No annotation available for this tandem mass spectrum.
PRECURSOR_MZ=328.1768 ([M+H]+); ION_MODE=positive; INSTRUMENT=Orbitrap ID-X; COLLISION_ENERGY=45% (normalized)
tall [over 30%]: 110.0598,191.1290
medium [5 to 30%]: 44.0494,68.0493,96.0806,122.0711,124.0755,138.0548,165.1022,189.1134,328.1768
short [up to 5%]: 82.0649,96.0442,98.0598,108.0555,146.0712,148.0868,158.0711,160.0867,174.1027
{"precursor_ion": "C17H22N5O2+", "fragments": "191.1290 C10H15N4+, 122.0711 C6H8N3+, 110.0598 C6H8NO+, 68.0493 C4H6N+, 44.0494 C2H6N+", "formula": "C17H21N5O2", "rdbe": "10", "groups": "amide; aniline nitrogen; pyrrolidine", "smiles": "Cc1noc(C)c1CC(=O)N1CC2CN(c3cnccn3)CC2C1"}
